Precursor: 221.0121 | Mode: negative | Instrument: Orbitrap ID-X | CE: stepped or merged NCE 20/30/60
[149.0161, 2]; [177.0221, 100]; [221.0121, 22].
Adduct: [M-H]-
Neutral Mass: 222.0196
Formula: C10H7ClN2O2
Fragments: 177.0221 C9H6ClN2-
Smiles: O=C(O)c1cn[nH]c1-c1ccc(Cl)cc1
